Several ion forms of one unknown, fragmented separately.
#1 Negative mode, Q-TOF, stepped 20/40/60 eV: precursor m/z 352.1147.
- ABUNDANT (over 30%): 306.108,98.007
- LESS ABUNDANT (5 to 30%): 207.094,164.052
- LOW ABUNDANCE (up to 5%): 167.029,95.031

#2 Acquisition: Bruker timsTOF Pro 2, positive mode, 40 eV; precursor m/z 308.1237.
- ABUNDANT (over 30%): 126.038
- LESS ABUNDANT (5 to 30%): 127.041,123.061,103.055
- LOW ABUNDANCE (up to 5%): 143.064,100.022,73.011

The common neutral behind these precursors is 307.1165 from 352.1147 as [M+HCOO]-, 307.1164 from 308.1237 as [M+H]+.
FORMULA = C15H18FN3OS
FRAGMENTS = from the [M+H]+ precursor, 126.038 C6H8NS+; 123.061 C8H8F+; 103.055 C8H7+
SMILES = C(=O)(NC(C)c1ccc(F)cc1)NC(C)c1nc(C)cs1
